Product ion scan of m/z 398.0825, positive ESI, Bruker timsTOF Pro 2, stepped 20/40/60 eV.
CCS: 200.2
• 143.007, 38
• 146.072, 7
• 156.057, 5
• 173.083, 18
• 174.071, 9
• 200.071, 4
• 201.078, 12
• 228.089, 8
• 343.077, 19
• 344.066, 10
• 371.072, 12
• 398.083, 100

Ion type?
[M+H]+
Which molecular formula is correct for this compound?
C19H13ClFN5O2
Deduced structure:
O=C(Cc1c(F)cccc1Cl)Nc1ccc(-n2ncc3c(=O)[nH]cnc32)cc1
